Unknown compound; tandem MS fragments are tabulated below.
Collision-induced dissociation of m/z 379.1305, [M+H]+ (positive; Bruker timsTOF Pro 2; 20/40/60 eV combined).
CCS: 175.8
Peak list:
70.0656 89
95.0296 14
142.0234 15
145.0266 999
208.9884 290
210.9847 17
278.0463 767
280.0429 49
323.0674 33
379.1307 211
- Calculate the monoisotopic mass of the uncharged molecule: 378.1225
- Which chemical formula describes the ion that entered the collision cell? C16H22F3N2O3S+
- Annotated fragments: 323.0674 C12H14F3N2O3S+; 278.0463 C11H11F3NO2S+; 208.9884 C7H4F3O2S+; 145.0266 C7H4F3+; 70.0656 C4H8N+
- Can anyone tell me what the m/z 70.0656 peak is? C4H8N+
- Any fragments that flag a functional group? 70.0656 = pyrrolinium (proline/pyrrolidine immonium)
- What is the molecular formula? C16H21F3N2O3S
- Name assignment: (2S)-N-(butan-2-yl)-1-[2-(trifluoromethyl)benzenesulfonyl]pyrrolidine-2-carboxamide
- Proposed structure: CCC(C)NC(=O)C1CCCN1S(=O)(=O)c1ccccc1C(F)(F)F
